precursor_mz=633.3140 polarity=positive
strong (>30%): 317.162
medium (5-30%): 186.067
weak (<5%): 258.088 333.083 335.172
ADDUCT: [2M+H]+
NEUTRAL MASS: 316.1535
FORMULA: C16H20N4O3
FRAGMENTS: 317.162 C16H21N4O3+; 258.088 C13H12N3O3+; 186.067 C10H8N3O+
SMILES: Cc1nc(-c2cccc(C(=O)OC(C)C(=O)NC(C)C)c2)n[nH]1
NAME: 1-[(propan-2-yl)carbamoyl]ethyl 3-(5-methyl-1H-1,2,4-triazol-3-yl)benzoate
INSTRUMENT: Bruker timsTOF Pro 2
COLLISION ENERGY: 20 eV
CCS: 246.7
